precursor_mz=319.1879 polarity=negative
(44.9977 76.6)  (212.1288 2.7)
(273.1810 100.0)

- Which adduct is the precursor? [M+HCOO]-
- What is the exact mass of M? 274.1893
- Which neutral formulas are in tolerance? C13H26N2O4 (+1.6 ppm), C14H22N6 (-3.3 ppm), C16H25F3 (-4.2 ppm)
- Write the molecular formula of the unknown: C13H26N2O4
- Inferred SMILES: O=C(CCCCCCCC(=O)NCCO)NCCO
- Can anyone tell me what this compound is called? Adelmidrol
- Instrument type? Orbitrap ID-X
- Which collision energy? NCE 20%
